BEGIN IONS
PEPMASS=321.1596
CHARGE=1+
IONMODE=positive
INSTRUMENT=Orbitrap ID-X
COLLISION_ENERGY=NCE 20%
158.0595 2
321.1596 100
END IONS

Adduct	[M+H]+
Formula	C20H20N2O2
Smiles	c1ccc(C(CC)C(=O)NCc2ccc(-c3ccoc3)nc2)cc1
